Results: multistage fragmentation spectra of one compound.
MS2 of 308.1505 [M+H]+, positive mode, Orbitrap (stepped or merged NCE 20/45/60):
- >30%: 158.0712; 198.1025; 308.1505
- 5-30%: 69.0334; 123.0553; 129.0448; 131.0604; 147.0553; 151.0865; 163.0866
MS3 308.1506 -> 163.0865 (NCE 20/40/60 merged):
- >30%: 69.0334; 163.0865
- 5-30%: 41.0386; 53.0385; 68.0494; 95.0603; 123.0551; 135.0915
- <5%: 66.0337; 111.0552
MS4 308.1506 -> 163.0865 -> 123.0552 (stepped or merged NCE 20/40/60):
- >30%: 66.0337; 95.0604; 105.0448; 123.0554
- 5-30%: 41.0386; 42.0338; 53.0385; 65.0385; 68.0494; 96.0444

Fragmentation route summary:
C17H18N5O+ -(C8H7N3)-> C9H11N2O+ -(C3H4)-> C6H7N2O+
1. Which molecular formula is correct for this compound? C17H17N5O
2. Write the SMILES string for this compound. Cc1ccc(=O)n(CC2CN(c3cnc4ccccc4n3)C2)n1
